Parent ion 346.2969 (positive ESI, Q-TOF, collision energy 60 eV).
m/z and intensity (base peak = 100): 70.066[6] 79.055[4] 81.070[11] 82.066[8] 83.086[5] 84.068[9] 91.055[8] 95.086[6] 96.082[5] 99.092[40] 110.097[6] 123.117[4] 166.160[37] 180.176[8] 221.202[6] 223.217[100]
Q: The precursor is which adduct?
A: [M+H]+
Q: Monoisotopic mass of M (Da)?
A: 345.2892
Q: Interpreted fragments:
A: 223.217 C14H27N2+; 180.176 C12H22N+; 166.160 C11H20N+; 99.092 C5H11N2+; 91.055 C7H7+; 84.068 C4H8N2+; 82.066 C5H8N+; 81.070 C6H9+
Q: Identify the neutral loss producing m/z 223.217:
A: C6H9N3
Q: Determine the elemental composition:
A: C20H35N5
Q: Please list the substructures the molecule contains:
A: tertiary amine; piperazine
Q: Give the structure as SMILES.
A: CC(C)C1CCC(N2CCN(Cc3nnc4n3CCCC4)CC2)CC1
